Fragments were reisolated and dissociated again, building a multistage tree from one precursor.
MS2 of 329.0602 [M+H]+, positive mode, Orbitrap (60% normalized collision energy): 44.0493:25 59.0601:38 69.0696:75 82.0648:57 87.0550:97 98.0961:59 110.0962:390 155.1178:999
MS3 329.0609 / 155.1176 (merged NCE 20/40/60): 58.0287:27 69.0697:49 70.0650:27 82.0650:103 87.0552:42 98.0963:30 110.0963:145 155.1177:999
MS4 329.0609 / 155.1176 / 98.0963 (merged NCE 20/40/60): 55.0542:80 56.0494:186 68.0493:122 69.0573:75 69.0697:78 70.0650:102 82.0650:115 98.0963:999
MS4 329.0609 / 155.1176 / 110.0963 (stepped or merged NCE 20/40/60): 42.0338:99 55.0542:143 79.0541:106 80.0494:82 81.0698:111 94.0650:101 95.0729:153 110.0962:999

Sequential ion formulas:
C12H18BrN4O2+, minus C4H3BrN2O gives C8H15N2O+, minus C2H3NO gives C6H12N+
C12H18BrN4O2+, minus C4H3BrN2O gives C8H15N2O+, minus CH3NO gives C7H12N+
1. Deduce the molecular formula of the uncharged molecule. C12H17BrN4O2
2. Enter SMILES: NC(=O)CN1CCC(COc2ncc(Br)cn2)CC1
